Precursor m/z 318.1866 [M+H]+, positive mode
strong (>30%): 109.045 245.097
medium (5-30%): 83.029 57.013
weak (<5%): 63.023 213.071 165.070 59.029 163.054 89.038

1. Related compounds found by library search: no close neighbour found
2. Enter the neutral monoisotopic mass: 317.1791
3. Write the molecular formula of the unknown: C19H24FNO2
4. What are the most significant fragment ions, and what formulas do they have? 245.097 C15H14FO2+, 109.045 C7H6F+
5. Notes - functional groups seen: methoxy, secondary amine, benzene ring, aryl fluoride
6. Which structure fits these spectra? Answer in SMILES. COc1cc(CNC(C)(C)C)ccc1OCc1ccccc1F
7. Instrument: Orbitrap ID-X, MSn scans merged into one pseudo-MS2
8. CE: merged NCE 15/20/40/60
